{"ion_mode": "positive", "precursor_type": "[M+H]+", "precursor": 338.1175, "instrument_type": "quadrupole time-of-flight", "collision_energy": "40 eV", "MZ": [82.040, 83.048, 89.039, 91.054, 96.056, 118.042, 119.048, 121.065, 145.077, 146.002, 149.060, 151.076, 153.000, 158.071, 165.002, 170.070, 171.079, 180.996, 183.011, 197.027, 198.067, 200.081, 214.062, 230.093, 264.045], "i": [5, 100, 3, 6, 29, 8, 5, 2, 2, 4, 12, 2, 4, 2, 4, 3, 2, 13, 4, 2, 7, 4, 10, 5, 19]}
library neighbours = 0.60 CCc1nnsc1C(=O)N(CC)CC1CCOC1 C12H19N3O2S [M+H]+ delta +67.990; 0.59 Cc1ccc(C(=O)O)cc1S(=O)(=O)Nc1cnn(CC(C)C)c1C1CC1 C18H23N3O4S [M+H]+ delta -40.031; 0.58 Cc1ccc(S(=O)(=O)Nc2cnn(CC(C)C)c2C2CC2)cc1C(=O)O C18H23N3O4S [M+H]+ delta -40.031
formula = C15H19N3O4S
fragments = 264.045 C11H10N3O3S+, 180.996 C8H5O3S+, 149.060 C9H9O2+, 118.042 C3H8N3S+, 96.056 C4H6N3+
name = methyl 2-methyl-3-[(1-propyl-1H-pyrazol-5-yl)sulfamoyl]benzoate
smiles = c1(S(=O)(=O)Nc2ccnn2CCC)cccc(C(=O)OC)c1C
